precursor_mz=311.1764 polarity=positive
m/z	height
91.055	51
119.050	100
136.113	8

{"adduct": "[M+H]+", "formula": "C19H22N2O2", "fragments": "136.113 C9H14N+; 119.050 C8H7O+; 91.055 C7H7+", "smiles": "Cc1ccc(C(=O)NCC(=O)NCCCc2ccccc2)cc1", "instrument": "Bruker timsTOF Pro 2", "collision_energy": "40 eV", "ccs": "256.6"}
